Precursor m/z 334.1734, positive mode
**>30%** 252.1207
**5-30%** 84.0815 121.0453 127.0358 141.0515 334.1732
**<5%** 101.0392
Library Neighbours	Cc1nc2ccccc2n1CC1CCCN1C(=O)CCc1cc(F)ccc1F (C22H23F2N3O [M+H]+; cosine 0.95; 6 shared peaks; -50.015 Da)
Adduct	[M+H]+
Candidate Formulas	C13H19N9O2 (-0.1 ppm), C18H21F2N3O (+2.6 ppm), C12H26ClF2N3O3 (+9.1 ppm), C11H26F2N3O4P (+9.7 ppm); 32 CHNOPSFCl formulas within 10 ppm
Formula	C18H21F2N3O
Fragments	252.1207 C14H16F2NO+, 141.0515 C8H7F2+, 84.0815 C5H10N+
Smiles	Cc1nccn1CC1CCCN1C(=O)CCc1cc(F)ccc1F
Instrument	Bruker timsTOF Pro 2
Collision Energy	stepped 20/40/60 eV
Ccs	168.1
